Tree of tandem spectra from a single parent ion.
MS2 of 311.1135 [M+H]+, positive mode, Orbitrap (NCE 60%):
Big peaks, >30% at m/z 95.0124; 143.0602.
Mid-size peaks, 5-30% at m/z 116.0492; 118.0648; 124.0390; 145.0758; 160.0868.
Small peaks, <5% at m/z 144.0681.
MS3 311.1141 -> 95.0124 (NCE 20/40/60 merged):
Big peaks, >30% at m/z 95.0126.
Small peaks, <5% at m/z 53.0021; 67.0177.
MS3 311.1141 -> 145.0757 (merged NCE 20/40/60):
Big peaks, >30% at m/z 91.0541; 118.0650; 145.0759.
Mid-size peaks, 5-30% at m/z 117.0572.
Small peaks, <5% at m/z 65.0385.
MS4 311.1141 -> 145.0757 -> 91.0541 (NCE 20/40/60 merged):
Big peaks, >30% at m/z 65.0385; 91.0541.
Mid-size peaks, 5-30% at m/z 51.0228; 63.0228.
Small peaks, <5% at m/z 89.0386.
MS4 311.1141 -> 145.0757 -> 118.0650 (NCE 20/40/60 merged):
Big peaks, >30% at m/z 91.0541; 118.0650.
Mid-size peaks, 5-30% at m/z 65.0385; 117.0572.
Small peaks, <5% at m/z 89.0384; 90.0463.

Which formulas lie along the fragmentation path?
C16H15N4O3+ -(C11H12N4O)-> C5H3O2+
C16H15N4O3+ -(C7H6N2O3)-> C9H9N2+ -(C2H2N2)-> C7H7+
C16H15N4O3+ -(C7H6N2O3)-> C9H9N2+ -(CHN)-> C8H8N+
Question: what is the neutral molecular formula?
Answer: C16H14N4O3
Question: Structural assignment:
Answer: O=C(CNC(=O)c1ccco1)NN=Cc1c[nH]c2ccccc12
